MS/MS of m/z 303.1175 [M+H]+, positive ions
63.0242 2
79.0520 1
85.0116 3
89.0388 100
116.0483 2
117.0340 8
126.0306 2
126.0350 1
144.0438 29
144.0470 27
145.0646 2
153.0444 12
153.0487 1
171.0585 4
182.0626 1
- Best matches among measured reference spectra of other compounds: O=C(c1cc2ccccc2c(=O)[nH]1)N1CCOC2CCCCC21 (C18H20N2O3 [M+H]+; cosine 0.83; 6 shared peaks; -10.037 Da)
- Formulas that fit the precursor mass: C8H23ClN6S2 (-3.9 ppm), C16H18N2O2S (+4.4 ppm), C13H22ClF3S (+6.4 ppm), C13H19F5S (-8.4 ppm); 50 CHNOPSFCl formulas within 10 ppm
- Suggest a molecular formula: C16H18N2O2S
- Note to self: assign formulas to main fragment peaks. 153.0444 C10H5N2+; 144.0470 C6H10NOS+; 144.0438 C9H6NO+
- Annotated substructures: amide; thioether; benzene ring; pyridine
- SMILES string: N1(C(=O)c2cc3ccccc3c(=O)[nH]2)CCSC1CCC
- MS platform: Bruker timsTOF Pro 2
- Collision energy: 60 eV
- CCS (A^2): 168.7
